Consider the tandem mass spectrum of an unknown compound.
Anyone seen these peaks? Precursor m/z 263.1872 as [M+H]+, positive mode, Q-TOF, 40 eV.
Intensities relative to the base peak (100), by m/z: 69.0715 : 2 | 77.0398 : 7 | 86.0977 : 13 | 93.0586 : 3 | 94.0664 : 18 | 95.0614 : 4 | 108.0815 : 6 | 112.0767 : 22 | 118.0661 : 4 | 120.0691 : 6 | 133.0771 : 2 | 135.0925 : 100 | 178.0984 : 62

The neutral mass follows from [M+H]+ as 263.1872 - 1.0073 = 262.1799 Da.
Formula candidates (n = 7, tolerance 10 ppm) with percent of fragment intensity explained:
C14H22N4O +2.1 ppm, 83%
C11H23FN4O2 -2.2 ppm, 13%
C12H27N2O2P -4.2 ppm, 20%
C7H19FN10 +8.0 ppm, 49%
With C14H22N4O, the peak at m/z 178.0984 becomes C9H12N3O+; with C7H19FN10 it stays unassigned.
C14H22N4O is favoured by the fragmentation data (+2.1 ppm; RDBE 6).
Peak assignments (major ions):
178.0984 C9H12N3O+, loss of piperidine (C5H11N)
135.0925 C8H11N2+, loss of C6H12N2O
120.0691 C7H8N2+, loss of C7H15N2O
118.0661 C8H8N+, loss of C6H15N3O
112.0767 C6H10NO+, loss of C8H13N3
108.0815 C7H10N+, loss of C7H13N3O
95.0614 C5H7N2+, loss of C9H16N2O
94.0664 C6H8N+, loss of C8H15N3O
86.0977 C5H12N+, loss of C9H11N3O
Substructure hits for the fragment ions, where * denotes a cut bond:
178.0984 *C(=O)NC1CCc2[nH]nc(C)c2C1
135.0925 *C1CCc2[nH]nc(C)c2C1
120.0691 *c1n[nH]c2c1CC(*)CC2
112.0767 *C(=O)N1CCCCC1
So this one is N-(3-methyl-4,5,6,7-tetrahydro-1H-indazol-5-yl)piperidine-1-carboxamide, C14H22N4O, with SMILES Cc1n[nH]c2c1CC(NC(=O)N1CCCCC1)CC2.
